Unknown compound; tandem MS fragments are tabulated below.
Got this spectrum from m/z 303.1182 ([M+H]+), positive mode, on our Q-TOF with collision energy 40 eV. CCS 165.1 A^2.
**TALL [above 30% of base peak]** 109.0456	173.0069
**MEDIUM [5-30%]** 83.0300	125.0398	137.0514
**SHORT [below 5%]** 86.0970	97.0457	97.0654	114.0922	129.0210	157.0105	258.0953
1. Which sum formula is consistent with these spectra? C13H19FN2O3S
2. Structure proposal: CCC(CC)(NS(=O)(=O)c1c(C)cccc1F)C(N)=O
